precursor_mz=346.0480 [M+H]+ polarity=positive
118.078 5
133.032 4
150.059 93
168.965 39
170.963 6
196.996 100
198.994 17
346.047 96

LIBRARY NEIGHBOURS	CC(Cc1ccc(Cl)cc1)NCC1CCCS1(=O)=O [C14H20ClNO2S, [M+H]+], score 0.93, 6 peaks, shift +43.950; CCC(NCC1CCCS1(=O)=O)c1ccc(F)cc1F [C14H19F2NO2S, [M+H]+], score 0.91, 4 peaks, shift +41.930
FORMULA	C14H20BrNO2S
FRAGMENTS	196.996 C9H10Br+; 168.965 C7H6Br+; 150.059 C5H12NO2S+; 133.032 C5H9O2S+; 118.078 C9H10+
SMILES	CC(Cc1ccc(Br)cc1)NCC1CCCS1(=O)=O
INSTRUMENT	Bruker timsTOF Pro 2
COLLISION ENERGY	20 eV
CCS	171.2
